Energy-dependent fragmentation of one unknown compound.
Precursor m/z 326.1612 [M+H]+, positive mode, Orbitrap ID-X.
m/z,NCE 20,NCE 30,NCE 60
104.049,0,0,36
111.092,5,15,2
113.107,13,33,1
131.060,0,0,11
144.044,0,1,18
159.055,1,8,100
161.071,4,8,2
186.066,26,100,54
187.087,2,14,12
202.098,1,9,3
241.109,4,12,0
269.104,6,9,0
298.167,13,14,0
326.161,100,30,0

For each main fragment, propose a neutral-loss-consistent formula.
298.167 C16H20N5O+, 241.109 C13H13N4O+, 187.087 C11H11N2O+, 186.066 C10H8N3O+, 144.044 C9H6NO+, 113.107 C6H13N2+, 111.092 C6H11N2+, 104.049 C7H6N+
Provide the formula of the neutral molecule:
C17H19N5O2
Can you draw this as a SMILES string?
Cc1ccc(-n2cnnc2)c(C(=O)N2CCN(C3CC3)C(=O)C2)c1
